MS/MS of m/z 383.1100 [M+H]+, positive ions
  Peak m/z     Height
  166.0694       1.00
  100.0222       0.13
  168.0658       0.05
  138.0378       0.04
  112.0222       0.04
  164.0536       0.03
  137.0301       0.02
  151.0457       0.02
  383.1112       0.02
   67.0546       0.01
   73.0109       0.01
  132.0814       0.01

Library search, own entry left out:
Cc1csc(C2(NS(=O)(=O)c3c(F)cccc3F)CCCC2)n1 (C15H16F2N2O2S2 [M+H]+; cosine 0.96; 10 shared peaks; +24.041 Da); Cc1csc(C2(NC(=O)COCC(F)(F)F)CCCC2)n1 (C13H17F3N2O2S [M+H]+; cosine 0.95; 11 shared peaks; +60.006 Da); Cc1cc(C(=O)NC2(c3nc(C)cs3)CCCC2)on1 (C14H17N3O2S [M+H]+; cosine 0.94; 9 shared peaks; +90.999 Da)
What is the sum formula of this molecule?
C17H22N2O4S2
What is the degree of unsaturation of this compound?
8
Candidate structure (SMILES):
c1(C2(NS(=O)(=O)c3ccc(OC)c(OC)c3)CCCC2)nc(C)cs1
Which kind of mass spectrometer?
Bruker timsTOF Pro 2
Energy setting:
20/40/60 eV combined
Collision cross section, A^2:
187.2
